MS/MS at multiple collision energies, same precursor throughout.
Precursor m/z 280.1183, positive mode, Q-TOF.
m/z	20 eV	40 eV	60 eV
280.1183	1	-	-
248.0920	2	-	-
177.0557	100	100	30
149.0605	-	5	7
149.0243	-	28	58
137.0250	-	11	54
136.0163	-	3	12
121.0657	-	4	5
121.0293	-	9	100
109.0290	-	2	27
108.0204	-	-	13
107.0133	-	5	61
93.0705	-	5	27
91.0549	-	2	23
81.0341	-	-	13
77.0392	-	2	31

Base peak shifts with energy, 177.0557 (C10H9O3+) first, then 121.0293 (C7H5O2+) at the top of the ramp.
What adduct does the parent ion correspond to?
[M+H]+
Determine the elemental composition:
C14H17NO5
Can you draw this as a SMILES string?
COC(=O)CCNC(=O)c1ccc2c(c1)OCCCO2
Name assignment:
methyl 3-[(3,4-dihydro-2H-1,5-benzodioxepin-7-yl)formamido]propanoate
